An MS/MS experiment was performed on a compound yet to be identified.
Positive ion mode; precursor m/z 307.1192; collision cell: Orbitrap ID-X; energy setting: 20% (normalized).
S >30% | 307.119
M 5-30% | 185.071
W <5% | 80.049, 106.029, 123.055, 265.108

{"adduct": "[M+H]+", "formula": "C17H14N4O2", "smiles": "CC(=O)c1ccc2[nH]cc(C=NNC(=O)c3ccncc3)c2c1"}
